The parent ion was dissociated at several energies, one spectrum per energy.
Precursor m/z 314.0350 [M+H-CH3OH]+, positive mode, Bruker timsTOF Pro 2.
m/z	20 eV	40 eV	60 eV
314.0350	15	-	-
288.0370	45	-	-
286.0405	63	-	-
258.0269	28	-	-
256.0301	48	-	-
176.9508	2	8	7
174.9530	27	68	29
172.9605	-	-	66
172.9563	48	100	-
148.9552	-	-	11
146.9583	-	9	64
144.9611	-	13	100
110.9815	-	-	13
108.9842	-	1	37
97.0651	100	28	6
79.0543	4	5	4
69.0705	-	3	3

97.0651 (C6H9O+) is most intense at low collision energy but is overtaken by 144.9611 (C6H3Cl2+) at high collision energy.
Q: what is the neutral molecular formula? C15H17Cl2NO4
Putative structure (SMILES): COC(=O)C1(CNC(=O)c2cc(Cl)ccc2Cl)CCOCC1
